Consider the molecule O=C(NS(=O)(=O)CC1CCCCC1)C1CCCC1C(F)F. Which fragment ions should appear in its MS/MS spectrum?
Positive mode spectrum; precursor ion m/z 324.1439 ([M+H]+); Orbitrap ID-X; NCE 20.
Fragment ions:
55.054 ... 32, 81.070 ... 15, 97.101 ... 100, 99.060 ... 15, 146.077 ... 15, 147.062 ... 20, 164.088 ... 91, 324.142 ... 65
